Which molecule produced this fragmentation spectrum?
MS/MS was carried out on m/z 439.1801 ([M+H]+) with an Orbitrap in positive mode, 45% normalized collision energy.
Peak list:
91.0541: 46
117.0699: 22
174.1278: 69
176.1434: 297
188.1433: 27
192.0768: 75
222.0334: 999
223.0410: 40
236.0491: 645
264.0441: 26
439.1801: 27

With [M+H]+ as the ion type, we get M = 439.1801 - 1.0073 = 438.1728.
102 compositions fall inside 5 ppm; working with C23H26N4O3S (+0.6 ppm; RDBE 13).
Fragments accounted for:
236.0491 C10H10N3O2S+, loss of C13H17NO
222.0334 C9H8N3O2S+, loss of C14H19NO
192.0768 C9H10N3O2+, loss of C14H17NOS
176.1434 C12H18N+, loss of C11H9N3O3S
174.1278 C12H16N+, loss of C11H11N3O3S
91.0541 C7H7+, loss of C16H20N4O3S; benzyl/tropylium
Note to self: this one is Cn1c(=O)c2c(SCC(=O)N3CCC(Cc4ccccc4)CC3)ccnc2n(C)c1=O, C23H26N4O3S.
